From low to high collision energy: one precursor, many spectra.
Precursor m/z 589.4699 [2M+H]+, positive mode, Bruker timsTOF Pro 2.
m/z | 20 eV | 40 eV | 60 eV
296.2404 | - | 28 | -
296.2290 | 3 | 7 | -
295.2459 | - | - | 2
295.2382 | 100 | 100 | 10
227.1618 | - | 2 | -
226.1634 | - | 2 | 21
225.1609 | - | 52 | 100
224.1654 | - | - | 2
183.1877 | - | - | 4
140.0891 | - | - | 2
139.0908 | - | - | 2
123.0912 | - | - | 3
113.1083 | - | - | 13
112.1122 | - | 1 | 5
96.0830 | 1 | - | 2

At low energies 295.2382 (C17H31N2O2+) dominates the spectrum; 225.1609 (C12H21N2O2+) does so at high energies.
{"formula": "C17H30N2O2", "smiles": "CC(C)C1CC(N2CCCC2)CN1C(=O)CC1CCCO1"}
